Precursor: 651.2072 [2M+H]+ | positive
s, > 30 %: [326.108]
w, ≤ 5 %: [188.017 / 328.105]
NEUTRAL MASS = 325.0997
FORMULA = C16H15N5OS
FRAGMENTS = 326.108 C16H16N5OS+, 188.017 C10H6NOS+
SMILES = Cc1nnc2n1CCN(C(=O)c1cnc(-c3ccccc3)s1)C2
INSTRUMENT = Bruker timsTOF Pro 2
COLLISION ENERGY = 40 eV
CCS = 235.6
